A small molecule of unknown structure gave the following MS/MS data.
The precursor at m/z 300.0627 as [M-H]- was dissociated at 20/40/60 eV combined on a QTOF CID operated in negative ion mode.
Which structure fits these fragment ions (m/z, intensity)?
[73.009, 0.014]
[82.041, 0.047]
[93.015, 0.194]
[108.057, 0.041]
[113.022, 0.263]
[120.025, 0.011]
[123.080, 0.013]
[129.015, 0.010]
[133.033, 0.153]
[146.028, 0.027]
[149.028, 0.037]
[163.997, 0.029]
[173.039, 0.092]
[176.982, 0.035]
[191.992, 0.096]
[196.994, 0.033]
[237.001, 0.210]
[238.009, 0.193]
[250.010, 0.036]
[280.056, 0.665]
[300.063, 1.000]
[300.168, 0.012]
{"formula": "C12H13F2N3O2S", "smiles": "CC(C)n1nccc1NS(=O)(=O)c1ccc(F)cc1F"}
